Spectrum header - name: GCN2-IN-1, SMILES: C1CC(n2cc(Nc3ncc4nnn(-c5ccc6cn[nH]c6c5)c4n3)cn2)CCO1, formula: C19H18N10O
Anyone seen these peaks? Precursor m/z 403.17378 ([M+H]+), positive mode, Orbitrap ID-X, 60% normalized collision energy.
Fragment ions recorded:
Mass | int | Annotation
:--- | :--- | :---
237.08852 | 100 | 
89.03796 | 97 | 
121.05031 | 86 | 
144.05512 | 84 | 
55.05381 | 68 | C4H7+
94.03938 | 64 | C4H4N3+
67.05368 | 59 | C5H7+
90.03323 | 51 | C6H4N+
117.04416 | 50 | C7H5N2+
291.11096 | 47 | 
118.05197 | 41 | C7H6N2+
135.05478 | 35 | C7H7N2O+
224.08078 | 31 | 
209.06995 | 26 | 
43.01754 | 24 | C2H3O+
57.06943 | 24 | C4H9+
112.04995 | 23 | 
145.05035 | 23 | 
133.05035 | 22 | 
225.08858 | 19 | 
